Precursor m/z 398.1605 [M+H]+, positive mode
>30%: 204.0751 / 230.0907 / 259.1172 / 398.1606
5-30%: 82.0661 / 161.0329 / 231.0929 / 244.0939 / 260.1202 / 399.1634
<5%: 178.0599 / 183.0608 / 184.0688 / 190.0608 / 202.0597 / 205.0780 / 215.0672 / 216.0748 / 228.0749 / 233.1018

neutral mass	397.1526
formula	C18H19F4N5O
smiles	Cc1cc(C(F)(F)F)nc(N2CCN(CC(=O)Nc3ccc(F)cc3)CC2)n1
instrument	Bruker timsTOF Pro 2
collision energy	20/40/60 eV combined
ccs	197.5
